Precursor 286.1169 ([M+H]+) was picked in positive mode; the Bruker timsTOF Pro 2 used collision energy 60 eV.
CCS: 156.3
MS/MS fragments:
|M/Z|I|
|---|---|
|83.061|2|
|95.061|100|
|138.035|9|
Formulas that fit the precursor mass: C8H20FN5OS2 (+1.0 ppm), C8H20N3O6P (+2.3 ppm), C9H16N7O2P (-2.4 ppm), C13H14F3N3O (+2.5 ppm); 29 CHNOPSFCl formulas within 10 ppm
Determine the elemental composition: C13H14F3N3O
Peak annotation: 138.035 C7H5FNO+; 95.061 C5H7N2+
Resolved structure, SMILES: Cn1ccnc1CNc1ccc(F)cc1OCC(F)F
